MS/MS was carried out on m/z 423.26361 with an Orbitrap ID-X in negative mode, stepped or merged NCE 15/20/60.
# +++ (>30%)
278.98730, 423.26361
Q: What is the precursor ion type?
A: [M+Cl]-
Q: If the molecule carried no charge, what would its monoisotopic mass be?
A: 388.2951
Q: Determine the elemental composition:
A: C21H36N6O
Q: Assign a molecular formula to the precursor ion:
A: C21H36ClN6O-
